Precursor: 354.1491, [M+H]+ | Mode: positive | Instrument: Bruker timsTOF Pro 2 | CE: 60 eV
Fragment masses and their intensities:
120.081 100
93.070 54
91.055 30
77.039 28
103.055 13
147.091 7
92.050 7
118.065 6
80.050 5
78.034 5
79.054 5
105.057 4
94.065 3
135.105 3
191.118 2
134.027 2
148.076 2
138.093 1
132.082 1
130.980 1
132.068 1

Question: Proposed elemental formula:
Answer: C16H23N3O4S
Question: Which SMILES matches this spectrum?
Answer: CNC(=O)CC1CS(=O)(=O)CCN1C(=O)c1ccc(C(C)C)cn1
